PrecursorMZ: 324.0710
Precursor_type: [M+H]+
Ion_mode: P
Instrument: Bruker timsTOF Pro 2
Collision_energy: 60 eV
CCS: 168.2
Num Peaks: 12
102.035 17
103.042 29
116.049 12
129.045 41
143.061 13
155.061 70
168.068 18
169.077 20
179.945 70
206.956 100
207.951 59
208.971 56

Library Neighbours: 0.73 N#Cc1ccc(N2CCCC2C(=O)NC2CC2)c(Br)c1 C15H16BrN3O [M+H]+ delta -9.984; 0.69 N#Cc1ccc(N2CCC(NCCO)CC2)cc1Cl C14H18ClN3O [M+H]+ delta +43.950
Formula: C14H18BrN3O
Smiles: N#Cc1ccc(N2CCC(NCCO)CC2)c(Br)c1
Name: 3-bromo-4-{4-[(2-hydroxyethyl)amino]piperidin-1-yl}benzonitrile
